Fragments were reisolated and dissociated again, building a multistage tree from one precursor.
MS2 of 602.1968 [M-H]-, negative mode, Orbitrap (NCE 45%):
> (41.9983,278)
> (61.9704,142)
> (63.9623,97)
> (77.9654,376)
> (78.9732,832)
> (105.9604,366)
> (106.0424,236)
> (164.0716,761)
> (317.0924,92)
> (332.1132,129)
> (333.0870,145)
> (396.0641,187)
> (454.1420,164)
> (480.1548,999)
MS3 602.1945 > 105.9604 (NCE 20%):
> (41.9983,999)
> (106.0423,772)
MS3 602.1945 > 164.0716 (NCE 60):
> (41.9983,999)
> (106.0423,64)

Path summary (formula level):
C32H32N3O7S- -(C31H32N2O4)-> CNO3S-
C32H32N3O7S- -(C23H22N2O5S)-> C9H10NO2-
- Give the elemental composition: C32H33N3O7S
- Top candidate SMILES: COc1ccccc1CC(=O)NS(=O)(=O)Cc1ccc(N2Cc3c(c(OCC)c4cccnc4c3OCC)C2=O)c(C)c1
